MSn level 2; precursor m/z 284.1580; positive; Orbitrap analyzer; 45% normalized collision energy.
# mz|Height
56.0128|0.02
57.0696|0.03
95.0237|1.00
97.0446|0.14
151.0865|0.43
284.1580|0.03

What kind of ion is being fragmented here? [M+H]+. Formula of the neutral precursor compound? C14H19F2N3O. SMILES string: CC(C)Cn1cc(C(=O)N2CC3(C2)CC(F)(F)C3)cn1.
